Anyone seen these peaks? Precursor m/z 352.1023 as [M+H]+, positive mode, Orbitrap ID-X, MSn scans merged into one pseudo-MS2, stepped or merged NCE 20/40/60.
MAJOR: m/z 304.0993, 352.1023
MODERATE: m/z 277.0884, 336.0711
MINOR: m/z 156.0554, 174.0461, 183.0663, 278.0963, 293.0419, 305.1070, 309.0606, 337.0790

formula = C18H14FN5S
smiles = c1cc(F)ccc1Nc1ncnc2c1c(SC)nn2-c1ccccc1
